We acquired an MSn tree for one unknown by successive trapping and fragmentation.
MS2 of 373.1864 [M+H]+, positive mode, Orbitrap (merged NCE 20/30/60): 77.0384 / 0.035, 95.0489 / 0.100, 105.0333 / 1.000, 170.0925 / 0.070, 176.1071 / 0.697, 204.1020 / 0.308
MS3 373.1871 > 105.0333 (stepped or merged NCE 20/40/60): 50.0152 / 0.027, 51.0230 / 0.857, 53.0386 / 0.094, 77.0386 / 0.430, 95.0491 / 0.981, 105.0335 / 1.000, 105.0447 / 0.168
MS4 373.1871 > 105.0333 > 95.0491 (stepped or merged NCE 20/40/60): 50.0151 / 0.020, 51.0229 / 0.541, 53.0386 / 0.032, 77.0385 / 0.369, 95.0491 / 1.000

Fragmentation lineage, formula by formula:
C19H25N4O4+ -(C12H20N4O3)-> C7H5O+
Give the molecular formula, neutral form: C19H24N4O4. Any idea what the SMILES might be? CC(C)C(NC(=O)c1ccccc1)C(=O)NCc1cc(=O)n(C)c(=O)n1C.
